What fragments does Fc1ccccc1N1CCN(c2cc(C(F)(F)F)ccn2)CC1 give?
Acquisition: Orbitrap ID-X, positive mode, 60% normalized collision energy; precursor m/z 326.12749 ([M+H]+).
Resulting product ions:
idx	MZ	abundance	Annotation
1	91.05392	10
2	138.07110	28	C8H9FN+
3	162.05231	12
4	164.03160	20
5	169.05712	21	C8H7F2N2+
6	187.04758	5	C8H6F3N2+
7	189.06323	100	C8H8F3N2+
8	215.07909	18	C10H10F3N2+
